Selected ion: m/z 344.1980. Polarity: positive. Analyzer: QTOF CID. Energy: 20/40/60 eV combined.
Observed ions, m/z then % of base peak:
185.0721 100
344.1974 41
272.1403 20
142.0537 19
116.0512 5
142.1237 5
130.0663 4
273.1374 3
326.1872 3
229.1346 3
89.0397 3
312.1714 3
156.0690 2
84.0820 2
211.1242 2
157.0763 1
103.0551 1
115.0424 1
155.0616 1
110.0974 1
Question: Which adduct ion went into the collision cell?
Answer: [M+H]+
Question: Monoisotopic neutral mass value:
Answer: 343.1896
Question: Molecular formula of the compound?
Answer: C19H25N3O3
Question: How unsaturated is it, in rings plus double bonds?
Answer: 9
Question: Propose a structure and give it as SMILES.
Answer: c1cccc(-n2nc(C(=O)N3CC(COC)OC(C)(C)C3)cc2C)c1
